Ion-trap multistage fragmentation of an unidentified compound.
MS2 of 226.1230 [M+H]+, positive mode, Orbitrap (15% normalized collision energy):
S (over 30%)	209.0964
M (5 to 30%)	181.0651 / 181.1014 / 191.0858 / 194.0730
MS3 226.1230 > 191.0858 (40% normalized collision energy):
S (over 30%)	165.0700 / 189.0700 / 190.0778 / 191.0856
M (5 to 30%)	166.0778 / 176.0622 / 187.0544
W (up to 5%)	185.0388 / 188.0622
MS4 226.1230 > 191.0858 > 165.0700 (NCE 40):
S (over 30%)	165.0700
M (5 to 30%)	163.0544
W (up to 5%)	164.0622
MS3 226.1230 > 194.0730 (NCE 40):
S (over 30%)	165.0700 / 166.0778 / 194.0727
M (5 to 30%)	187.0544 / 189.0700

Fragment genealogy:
C15H16NO+ -(H5NO)-> C15H11+ -(C2H2)-> C13H9+
C15H16NO+ -(CH6N)-> C14H10O+
Neutral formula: C15H15NO. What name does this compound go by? OG-L002. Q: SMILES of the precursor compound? NC1CC1c1ccc(-c2cccc(O)c2)cc1.
